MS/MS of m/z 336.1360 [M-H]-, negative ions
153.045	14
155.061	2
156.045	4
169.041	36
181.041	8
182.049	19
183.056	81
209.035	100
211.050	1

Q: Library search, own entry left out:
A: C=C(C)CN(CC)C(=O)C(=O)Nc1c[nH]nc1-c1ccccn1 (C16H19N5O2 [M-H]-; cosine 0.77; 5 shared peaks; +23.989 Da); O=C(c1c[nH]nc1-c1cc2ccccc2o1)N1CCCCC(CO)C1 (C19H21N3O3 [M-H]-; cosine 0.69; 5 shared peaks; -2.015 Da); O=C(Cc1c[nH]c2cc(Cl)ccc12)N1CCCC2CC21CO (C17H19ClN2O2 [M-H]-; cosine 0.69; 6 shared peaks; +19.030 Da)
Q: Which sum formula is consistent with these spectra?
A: C19H19N3O3
Q: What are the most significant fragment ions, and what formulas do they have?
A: 209.035 C12H5N2O2-, 183.056 C11H7N2O-, 169.041 C10H5N2O-
Q: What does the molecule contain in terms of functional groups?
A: amide; nitrile; benzene ring; pyridine; morpholine
Q: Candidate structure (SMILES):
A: c1cccc2c(=O)c(C#N)cn(CC(=O)N3CCOCC3C3CC3)c12
Q: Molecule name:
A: 1-[2-(3-cyclopropylmorpholin-4-yl)-2-oxoethyl]-4-oxo-1,4-dihydroquinoline-3-carbonitrile
Q: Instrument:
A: Bruker timsTOF Pro 2
Q: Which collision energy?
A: 40 eV
Q: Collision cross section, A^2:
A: 182.2
